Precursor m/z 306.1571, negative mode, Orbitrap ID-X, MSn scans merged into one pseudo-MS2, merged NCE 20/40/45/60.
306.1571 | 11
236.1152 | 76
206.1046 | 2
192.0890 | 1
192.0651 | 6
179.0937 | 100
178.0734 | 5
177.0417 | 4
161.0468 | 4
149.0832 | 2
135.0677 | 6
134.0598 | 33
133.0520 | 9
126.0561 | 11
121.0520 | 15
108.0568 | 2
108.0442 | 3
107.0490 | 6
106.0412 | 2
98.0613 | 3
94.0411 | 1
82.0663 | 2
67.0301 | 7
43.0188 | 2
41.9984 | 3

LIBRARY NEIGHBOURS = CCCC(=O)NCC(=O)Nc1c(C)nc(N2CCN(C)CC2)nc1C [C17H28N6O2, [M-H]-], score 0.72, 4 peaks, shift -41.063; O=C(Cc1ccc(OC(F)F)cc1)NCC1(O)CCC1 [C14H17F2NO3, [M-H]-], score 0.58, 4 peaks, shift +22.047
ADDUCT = [M-H]-
FORMULA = C14H21N5O3
SMILES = C(NC(=O)CCC)C(=O)Nc1cnc(N2CCOCC2)nc1
